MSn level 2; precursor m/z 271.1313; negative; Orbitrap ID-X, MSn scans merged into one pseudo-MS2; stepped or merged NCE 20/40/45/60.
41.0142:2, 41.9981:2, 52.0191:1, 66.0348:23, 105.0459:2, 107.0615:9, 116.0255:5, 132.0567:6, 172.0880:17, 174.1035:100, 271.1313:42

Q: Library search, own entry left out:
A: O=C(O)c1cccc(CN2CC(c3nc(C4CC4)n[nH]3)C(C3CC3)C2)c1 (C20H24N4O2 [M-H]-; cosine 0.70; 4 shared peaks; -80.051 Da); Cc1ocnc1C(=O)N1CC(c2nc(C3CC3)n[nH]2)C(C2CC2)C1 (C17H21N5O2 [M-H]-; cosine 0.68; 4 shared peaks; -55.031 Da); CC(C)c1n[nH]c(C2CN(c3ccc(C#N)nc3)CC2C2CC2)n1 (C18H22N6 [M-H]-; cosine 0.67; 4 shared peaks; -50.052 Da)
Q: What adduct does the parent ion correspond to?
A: [M-H]-
Q: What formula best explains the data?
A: C13H16N6O
Q: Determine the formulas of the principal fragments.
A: 174.1035 C10H12N3-, 172.0880 C10H10N3-, 132.0567 C7H6N3-
Q: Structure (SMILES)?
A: O=c1[nH]nc(CNc2nc(C3CC3)nc3c2CCC3)[nH]1
